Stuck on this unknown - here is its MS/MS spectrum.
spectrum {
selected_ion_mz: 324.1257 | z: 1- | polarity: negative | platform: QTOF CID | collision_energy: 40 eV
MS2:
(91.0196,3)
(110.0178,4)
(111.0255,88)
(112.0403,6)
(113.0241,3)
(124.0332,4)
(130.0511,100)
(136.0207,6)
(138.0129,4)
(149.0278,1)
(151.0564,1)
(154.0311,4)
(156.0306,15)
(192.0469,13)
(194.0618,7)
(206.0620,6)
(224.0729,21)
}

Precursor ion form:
[M-H]-
Monoisotopic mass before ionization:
325.1326
What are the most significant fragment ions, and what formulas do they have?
224.0729 C11H11FNO3-; 130.0511 C5H8NO3-; 111.0255 C6H4FO-
Loss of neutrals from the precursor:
C5H8O2 (C5H8O2 (Boc group as isobutene + CO2)) to 224.0729
Molecular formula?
C16H20FNO5
Which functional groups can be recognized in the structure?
ester, amide, phenol, benzene ring, aryl fluoride
In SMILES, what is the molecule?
CC(C)(C)OC(=O)C1(NC(=O)c2ccc(O)c(F)c2)CCOC1
